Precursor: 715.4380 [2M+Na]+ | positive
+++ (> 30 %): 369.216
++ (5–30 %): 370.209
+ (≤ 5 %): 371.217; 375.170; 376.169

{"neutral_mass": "346.2256", "formula": "C20H30N2O3", "precursor_ion": "C40H60N4NaO6+", "instrument": "Bruker timsTOF Pro 2", "collision_energy": "20/40/60 eV combined", "ccs": "280.5"}
